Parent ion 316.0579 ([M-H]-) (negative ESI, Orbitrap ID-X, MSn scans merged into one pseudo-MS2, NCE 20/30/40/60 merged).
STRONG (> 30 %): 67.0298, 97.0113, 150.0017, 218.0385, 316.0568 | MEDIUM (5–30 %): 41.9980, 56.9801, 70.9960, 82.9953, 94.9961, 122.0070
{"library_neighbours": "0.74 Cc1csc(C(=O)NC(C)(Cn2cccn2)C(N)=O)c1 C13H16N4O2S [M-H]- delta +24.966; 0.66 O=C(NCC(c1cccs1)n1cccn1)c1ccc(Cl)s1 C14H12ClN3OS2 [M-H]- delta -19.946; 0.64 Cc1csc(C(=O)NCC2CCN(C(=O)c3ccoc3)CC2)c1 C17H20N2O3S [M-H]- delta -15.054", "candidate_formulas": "C15H15N3OS2 (-1.5 ppm), C7H8F5N7O2 (-2.5 ppm), C10H18F2NO4PS (-3.3 ppm), C7H14ClF2N7OS (+4.6 ppm); 33 CHNOPSFCl formulas within 5 ppm", "formula": "C15H15N3OS2", "fragments": "218.0385 C10H8N3OS-; 150.0017 C7H4NOS-; 97.0113 C5H5S-; 67.0298 C3H3N2-; 41.9980 CNO-", "smiles": "Cc1csc(C(=O)NCC(c2ccsc2)n2cccn2)c1"}
